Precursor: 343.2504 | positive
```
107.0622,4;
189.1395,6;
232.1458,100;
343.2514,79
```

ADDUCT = [M+H]+
FORMULA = C20H30N4O
FRAGMENTS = 232.1458 C13H18N3O+; 189.1395 C12H17N2+; 107.0622 C6H7N2+
NAME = N-{2-[1-(pyridin-4-yl)piperidin-4-yl]ethyl}-octahydrocyclopenta[c]pyrrole-2-carboxamide
SMILES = O=C(NCCC1CCN(c2ccncc2)CC1)N1CC2CCCC2C1
INSTRUMENT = Bruker timsTOF Pro 2
COLLISION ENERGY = stepped 20/40/60 eV
CCS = 190.9
